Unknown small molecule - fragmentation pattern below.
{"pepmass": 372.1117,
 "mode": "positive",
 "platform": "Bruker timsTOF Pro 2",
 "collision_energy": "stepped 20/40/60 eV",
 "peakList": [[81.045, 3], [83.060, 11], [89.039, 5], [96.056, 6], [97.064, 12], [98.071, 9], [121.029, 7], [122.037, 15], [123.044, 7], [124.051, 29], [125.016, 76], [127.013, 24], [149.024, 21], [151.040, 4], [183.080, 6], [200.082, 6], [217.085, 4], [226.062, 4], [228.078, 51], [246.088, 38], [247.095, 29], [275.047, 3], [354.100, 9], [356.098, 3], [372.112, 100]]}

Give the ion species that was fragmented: [M+H]+. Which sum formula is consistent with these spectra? C19H18ClN3O3. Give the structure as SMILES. COc1cc(C(=O)Nc2ccn(C)n2)ccc1OCc1ccccc1Cl.
